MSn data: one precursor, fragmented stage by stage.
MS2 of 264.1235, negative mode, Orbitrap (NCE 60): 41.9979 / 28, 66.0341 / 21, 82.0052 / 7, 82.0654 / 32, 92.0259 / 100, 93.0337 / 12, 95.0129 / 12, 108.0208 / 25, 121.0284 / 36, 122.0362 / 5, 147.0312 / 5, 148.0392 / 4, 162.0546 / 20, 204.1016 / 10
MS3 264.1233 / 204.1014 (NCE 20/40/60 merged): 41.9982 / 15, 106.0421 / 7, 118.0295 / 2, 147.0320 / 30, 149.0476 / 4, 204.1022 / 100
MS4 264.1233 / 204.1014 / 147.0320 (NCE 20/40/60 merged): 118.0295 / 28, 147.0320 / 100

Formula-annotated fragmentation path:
C14H18NO4-, minus C2H4O2 gives C12H14NO2-, minus C4H9 gives C8H5NO2-
{"adduct": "[M-H]-", "formula": "C14H19NO4", "smiles": "COc1cccc(C(=O)NC(CC(C)C)C(=O)O)c1", "name": "N-(3-methoxybenzoyl)leucine"}
